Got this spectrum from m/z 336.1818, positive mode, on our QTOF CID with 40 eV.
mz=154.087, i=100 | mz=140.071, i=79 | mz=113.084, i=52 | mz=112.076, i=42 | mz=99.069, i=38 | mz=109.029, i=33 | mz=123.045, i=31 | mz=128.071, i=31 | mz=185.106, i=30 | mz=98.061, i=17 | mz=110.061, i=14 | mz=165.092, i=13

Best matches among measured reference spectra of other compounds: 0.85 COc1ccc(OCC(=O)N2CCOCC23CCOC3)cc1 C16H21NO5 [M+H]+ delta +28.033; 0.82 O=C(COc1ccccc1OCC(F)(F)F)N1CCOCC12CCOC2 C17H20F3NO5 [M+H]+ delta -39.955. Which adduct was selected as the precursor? [M+H]+. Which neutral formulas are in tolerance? C11H22F5N5O (+0.2 ppm), C18H25NO5 (+3.7 ppm), C17H26N3O2P (-5.2 ppm); 26 CHNOPSFCl formulas within 10 ppm. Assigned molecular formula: C18H25NO5. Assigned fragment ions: 154.087 C8H12NO2+, 140.071 C7H10NO2+, 113.084 C6H11NO+, 112.076 C6H10NO+, 99.069 C5H9NO+. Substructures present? amide; benzene ring; morpholine. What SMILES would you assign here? C1CC2(COCCN2C(=O)COc2ccc(OCCC)cc2)CO1.
